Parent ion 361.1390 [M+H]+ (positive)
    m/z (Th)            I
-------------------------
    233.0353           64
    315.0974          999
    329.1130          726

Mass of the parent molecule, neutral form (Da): 360.1321
Best-fit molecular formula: C18H20N2O6
Elemental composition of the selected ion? C18H21N2O6+
RDBE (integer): 10
What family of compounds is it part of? Organoheterocyclic compounds > Pyridines and derivatives > Hydropyridines
State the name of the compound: nitrendipine
Putative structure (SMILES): CCOC(=O)C1=C(C)NC(C)=C(C(=O)OC)C1c1cccc([N+](=O)[O-])c1
Which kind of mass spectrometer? Orbitrap ID-X
CE: NCE 20%
